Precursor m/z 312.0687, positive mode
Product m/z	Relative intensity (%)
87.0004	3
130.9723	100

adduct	[M+H]+
candidate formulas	C12H14ClN5OS (+2.1 ppm), C10H13N7OS2 (-2.8 ppm), C9H17F4NO2S2 (-7.3 ppm); 58 CHNOPSFCl formulas within 10 ppm
formula	C12H14ClN5OS
precursor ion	C12H15ClN5OS+
smiles	O=C(c1c[nH]nn1)N1CCN(Cc2ccc(Cl)s2)CC1
name	1-[(5-chlorothiophen-2-yl)methyl]-4-(1H-1,2,3-triazole-4-carbonyl)piperazine
instrument	Bruker timsTOF Pro 2
collision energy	20/40/60 eV combined
ccs	174.6
